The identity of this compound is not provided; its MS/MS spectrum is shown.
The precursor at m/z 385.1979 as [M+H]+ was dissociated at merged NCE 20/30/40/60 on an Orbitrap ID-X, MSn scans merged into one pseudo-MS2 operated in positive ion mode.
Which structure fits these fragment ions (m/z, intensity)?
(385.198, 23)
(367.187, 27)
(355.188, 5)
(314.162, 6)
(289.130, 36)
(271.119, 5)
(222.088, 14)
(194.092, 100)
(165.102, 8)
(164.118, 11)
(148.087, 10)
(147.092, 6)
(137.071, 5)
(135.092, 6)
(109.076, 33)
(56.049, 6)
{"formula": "C19H24N6O3", "smiles": "Cc1c(C2OCCC2NC(=O)c2cc(N3CCNC(=O)C3)ccn2)cnn1C"}
